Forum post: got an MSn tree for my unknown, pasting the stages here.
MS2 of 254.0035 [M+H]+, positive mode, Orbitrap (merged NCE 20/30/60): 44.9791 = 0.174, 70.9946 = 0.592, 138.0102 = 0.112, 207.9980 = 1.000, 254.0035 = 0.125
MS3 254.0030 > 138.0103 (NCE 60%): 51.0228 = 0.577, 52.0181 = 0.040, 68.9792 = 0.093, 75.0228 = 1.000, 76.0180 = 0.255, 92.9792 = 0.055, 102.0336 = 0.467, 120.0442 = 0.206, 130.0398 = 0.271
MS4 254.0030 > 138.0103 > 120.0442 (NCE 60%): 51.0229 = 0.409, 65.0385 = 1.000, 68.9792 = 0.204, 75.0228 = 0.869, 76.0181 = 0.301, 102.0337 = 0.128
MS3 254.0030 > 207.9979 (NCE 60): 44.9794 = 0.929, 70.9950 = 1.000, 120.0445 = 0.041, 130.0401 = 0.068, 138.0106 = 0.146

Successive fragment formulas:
C11H9ClNO2S+ -(CH2O2)-> C10H7ClNS+
Which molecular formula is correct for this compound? C11H8ClNO2S
Resolved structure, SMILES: O=C(O)Cc1csc(-c2ccccc2Cl)n1
